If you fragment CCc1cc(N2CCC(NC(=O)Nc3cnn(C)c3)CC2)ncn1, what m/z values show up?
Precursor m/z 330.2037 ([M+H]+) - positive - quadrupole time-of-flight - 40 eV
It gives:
strong (>30%): 136.088 [C7H10N3+] 233.140 [C12H17N4O+]
medium (5-30%): 162.103 [C9H12N3+] 190.135 [C11H16N3+] 207.161 [C11H19N4+]
weak (<5%): 98.071 [C4H8N3+] 109.076 [C6H9N2+] 124.051 [C5H6N3O+]
CCS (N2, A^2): 187.9
